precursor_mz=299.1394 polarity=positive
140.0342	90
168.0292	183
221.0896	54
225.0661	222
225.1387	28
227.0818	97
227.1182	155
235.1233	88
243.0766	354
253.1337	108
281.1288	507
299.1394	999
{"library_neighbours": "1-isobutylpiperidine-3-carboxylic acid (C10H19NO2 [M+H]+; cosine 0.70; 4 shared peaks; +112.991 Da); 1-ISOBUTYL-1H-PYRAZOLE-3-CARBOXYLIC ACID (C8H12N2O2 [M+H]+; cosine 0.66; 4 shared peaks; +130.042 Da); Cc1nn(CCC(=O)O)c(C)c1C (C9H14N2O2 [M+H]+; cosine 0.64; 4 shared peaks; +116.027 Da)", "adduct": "[M+H]+", "formula": "C17H18N2O3", "fragments": "281.1288 C17H17N2O2+; 253.1337 C16H17N2O+; 243.0766 C13H11N2O3+; 235.1233 C16H15N2+; 227.1182 C14H15N2O+; 227.0818 C13H11N2O2+; 225.0661 C13H9N2O2+", "groups": "carboxylic acid; amide; benzene ring; pyridine", "smiles": "CCCCN(C(=O)c1cccc(C(=O)O)n1)c1ccccc1", "name": "6-[butyl(phenyl)carbamoyl]pyridine-2-carboxylic acid", "instrument": "Orbitrap ID-X", "collision_energy": "NCE 20%"}
